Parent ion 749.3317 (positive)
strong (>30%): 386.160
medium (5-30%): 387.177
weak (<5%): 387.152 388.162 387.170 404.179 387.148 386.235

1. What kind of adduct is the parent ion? [2M+Na]+
2. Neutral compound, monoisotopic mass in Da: 363.1729
3. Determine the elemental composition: C17H25N5O2S
4. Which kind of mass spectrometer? Bruker timsTOF Pro 2
5. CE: 20 eV
6. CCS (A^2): 255.8
